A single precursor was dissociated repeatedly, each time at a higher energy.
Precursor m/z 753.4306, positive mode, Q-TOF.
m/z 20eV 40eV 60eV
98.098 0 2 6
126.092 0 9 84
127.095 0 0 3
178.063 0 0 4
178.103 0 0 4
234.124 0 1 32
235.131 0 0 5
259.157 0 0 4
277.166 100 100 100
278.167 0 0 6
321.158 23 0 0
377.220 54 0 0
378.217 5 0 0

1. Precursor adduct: [2M+H]+
2. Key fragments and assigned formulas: 277.166 C14H21N4O2+; 234.124 C12H16N3O2+; 126.092 C7H12NO+
3. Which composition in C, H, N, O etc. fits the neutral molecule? C19H28N4O4
4. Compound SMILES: CC1C(C(=O)Nc2cccc(NC(N)=O)c2)CCCN1C(=O)OC(C)(C)C
